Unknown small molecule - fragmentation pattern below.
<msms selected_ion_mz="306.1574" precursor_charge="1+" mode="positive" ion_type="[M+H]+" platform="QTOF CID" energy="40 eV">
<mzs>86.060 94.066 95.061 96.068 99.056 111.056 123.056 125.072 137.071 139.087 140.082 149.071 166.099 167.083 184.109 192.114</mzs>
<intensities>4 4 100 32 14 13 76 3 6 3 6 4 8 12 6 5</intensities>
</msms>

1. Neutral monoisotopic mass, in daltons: 305.1488
2. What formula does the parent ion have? C14H20N5O3+
3. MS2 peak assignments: 123.056 C6H7N2O+; 111.056 C5H7N2O+; 99.056 C4H7N2O+; 96.068 C5H8N2+; 95.061 C5H7N2+
4. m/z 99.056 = C4H7N2O+
5. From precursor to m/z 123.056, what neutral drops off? C8H13N3O2
6. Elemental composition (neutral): C14H19N5O3
7. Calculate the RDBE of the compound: 8
8. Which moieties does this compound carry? amide, pyrazole
9. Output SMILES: Cn1cc(OC2COCC2NC(=O)Cc2ccnn2C)cn1
